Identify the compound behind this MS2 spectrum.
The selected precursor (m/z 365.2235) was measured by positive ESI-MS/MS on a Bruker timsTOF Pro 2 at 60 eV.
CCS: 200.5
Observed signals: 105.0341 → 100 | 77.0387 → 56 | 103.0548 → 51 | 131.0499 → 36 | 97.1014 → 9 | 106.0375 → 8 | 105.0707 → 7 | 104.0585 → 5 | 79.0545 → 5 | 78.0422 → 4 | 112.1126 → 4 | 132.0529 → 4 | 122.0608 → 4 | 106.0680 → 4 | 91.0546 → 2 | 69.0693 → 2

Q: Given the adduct [M+H]+, what is the neutral mass? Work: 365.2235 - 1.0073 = 364.2162 Da.
10 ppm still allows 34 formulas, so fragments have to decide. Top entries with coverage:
C20H29FN2O3 0.0 ppm, 95%
C21H33O3P -1.4 ppm, 88%
C23H28N2O2 +3.1 ppm, 93%
C20H32N2O2S -6.1 ppm, 93%
C16H25FN8O +7.4 ppm, 91%
Fragment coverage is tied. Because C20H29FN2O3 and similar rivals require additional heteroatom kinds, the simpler C23H28N2O2 is chosen (+3.1 ppm; RDBE 11).
Candidate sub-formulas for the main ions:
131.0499 C9H7O+, loss of C14H22N2O
105.0341 C7H5O+, loss of C16H24N2O; benzoyl
103.0548 C8H7+, loss of C15H22N2O2
97.1014 C7H13+, loss of C16H16N2O2
77.0387 C6H5+, loss of C17H24N2O2; phenyl
Portions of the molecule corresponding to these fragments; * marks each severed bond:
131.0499 *C(=O)CC(*)c1ccccc1
105.0341 *C(=O)c1ccccc1
103.0548 *CC(*)c1ccccc1
97.1014 *C1CCCCCC1
Annotation: O=C(NC(CC(=O)NC1CCCCCC1)c1ccccc1)c1ccccc1, C23H28N2O2
